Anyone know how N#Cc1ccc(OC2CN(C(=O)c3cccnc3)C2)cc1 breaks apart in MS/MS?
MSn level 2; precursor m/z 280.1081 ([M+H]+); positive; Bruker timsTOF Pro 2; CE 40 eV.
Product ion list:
# large [>30%]
79.042 [C5H5N+], 80.050 [C5H6N+], 107.061 [C6H7N2+], 108.045 [C6H6NO+], 135.056 [C7H7N2O+], 147.056 [C8H7N2O+]
# medium [5-30%]
78.035 [C5H4N+], 117.045 [C7H5N2+]
